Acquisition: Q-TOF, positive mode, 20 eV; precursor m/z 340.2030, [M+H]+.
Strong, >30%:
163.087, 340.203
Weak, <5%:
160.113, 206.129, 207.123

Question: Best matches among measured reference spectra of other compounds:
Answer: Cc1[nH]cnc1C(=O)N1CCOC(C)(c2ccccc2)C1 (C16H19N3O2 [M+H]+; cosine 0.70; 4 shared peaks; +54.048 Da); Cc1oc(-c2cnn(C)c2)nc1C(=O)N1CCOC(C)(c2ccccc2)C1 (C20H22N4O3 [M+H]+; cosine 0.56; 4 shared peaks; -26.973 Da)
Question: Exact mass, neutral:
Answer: 339.1947
Question: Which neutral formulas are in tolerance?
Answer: C17H26FN3O3 (-0.3 ppm), C15H28F3N3S (+0.4 ppm), C20H25N3O2 (+3.1 ppm), C17H26F5N (-8.3 ppm); 27 CHNOPSFCl formulas within 10 ppm
Question: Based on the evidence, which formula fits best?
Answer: C20H25N3O2
Question: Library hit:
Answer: 3-(2-benzylmorpholine-4-carbonyl)-1-methyl-4,5,6,7-tetrahydro-1H-indazole
Question: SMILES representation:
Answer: C1CCCc2c(C(=O)N3CCOC(Cc4ccccc4)C3)nn(C)c21
